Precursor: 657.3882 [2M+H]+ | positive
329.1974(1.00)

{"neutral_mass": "328.1899", "formula": "C18H24N4O2", "instrument": "Bruker timsTOF Pro 2", "collision_energy": "20 eV", "ccs": "244.3"}
